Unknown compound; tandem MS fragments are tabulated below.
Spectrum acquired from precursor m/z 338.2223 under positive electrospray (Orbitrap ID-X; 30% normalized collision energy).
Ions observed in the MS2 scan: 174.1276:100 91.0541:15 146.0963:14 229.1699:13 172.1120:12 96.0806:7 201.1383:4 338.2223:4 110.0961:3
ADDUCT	[M+H]+
FORMULA	C21H27N3O
SMILES	Cc1cc(OC2CN(C3CCN(Cc4ccccc4)CC3)C2)ccn1
